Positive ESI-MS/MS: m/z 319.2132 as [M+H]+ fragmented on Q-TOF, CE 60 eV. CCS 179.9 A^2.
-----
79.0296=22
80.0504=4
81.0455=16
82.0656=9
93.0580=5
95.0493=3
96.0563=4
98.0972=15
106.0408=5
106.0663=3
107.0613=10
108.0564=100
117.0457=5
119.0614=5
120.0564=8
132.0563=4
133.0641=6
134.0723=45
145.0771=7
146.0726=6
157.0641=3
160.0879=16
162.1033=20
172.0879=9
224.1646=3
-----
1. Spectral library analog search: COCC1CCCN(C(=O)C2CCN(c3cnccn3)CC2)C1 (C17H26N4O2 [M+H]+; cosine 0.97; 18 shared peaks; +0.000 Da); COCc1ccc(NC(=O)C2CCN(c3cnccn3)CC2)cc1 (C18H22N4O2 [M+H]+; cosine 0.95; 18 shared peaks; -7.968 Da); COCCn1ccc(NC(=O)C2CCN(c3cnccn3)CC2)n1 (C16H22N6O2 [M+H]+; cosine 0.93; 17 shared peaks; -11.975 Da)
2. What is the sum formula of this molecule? C17H26N4O2
3. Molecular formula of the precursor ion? C17H27N4O2+
4. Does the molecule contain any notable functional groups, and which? amide; methoxy; piperidine
5. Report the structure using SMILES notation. COCC1CCN(C(=O)C2CCN(c3cnccn3)CC2)CC1
